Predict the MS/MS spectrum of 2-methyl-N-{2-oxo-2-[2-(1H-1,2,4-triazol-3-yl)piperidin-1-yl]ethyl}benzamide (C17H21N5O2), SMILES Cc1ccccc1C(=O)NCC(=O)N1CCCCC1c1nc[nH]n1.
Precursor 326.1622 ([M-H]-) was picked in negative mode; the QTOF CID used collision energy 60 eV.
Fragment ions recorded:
strong (>30%): 151.0993
medium (5-30%): 68.0255 81.0342 94.0412 107.0489 118.0406 134.0722 149.0839
weak (<5%): 82.0422 122.0724 128.0522 174.0559
